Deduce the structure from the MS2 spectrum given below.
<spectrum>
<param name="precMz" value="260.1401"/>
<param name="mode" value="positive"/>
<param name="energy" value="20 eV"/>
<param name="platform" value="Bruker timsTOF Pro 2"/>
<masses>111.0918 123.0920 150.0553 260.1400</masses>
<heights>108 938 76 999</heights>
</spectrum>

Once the [M+H]+ adduct is accounted for, M = 260.1401 - 1.0073 = 259.1328 Da.
Tolerance 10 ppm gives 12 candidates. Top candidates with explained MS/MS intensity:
C7H17N9S +0.2 ppm, 93%
C11H18FN3O3 -1.5 ppm, 93%
C14H17N3O2 +2.9 ppm, 100%
C9H18ClN7 +6.2 ppm, 93%
C7H14FN9O +8.8 ppm, 93%
Chosen: C14H17N3O2. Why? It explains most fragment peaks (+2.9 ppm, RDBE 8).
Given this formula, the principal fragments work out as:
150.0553 C8H8NO2+, loss of C6H10N2
123.0920 C7H11N2+, loss of C7H7NO2
111.0918 C6H11N2+, loss of C8H7NO2
Each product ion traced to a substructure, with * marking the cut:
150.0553 *CNc1ccc(C(=O)O)cc1
123.0920 *Cc1c(C)nn(C)c1C
111.0918 *c1c(C)nn(C)c1C
Answer: 4-{[(1,3,5-trimethyl-1H-pyrazol-4-yl)methyl]amino}benzoic acid; C14H17N3O2; c1(C)nn(C)c(C)c1CNc1ccc(C(=O)O)cc1
